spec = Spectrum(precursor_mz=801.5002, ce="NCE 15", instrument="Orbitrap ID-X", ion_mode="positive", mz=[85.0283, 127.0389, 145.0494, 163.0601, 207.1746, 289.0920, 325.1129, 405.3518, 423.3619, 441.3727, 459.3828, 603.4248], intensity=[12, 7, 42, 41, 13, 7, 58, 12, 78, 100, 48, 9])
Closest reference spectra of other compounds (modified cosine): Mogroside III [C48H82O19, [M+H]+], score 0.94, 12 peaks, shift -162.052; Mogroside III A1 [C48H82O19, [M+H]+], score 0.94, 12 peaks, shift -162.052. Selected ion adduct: [M+H]+. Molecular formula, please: C42H72O14. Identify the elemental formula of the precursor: C42H73O14+. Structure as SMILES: CC(CCC(OC1OC(CO)C(O)C(O)C1OC1OC(CO)C(O)C(O)C1O)C(C)(C)O)C1CCC2(C)C3CC=C4C(CCC(O)C4(C)C)C3(C)C(O)CC12C. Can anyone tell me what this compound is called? Mogroside II-A.
